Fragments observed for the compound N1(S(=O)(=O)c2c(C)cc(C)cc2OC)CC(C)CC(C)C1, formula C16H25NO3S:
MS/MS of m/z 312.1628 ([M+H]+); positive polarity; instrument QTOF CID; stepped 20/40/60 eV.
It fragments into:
77.039:0.379 (C6H5+) | 79.054:0.360 (C6H7+) | 91.054:0.290 (C7H7+) | 98.097:0.154 (C6H12N+) | 103.054:0.220 (C8H7+) | 105.070:1.000 (C8H9+) | 107.086:0.157 (C8H11+) | 112.112:0.358 (C7H14N+) | 123.081:0.117 (C8H11O+) | 135.081:0.175 (C9H11O+) | 151.076:0.313 | 199.043:0.857 (C9H11O3S+) | 312.163:0.832 (C16H26NO3S+)
Ion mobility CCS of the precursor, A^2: 167.6
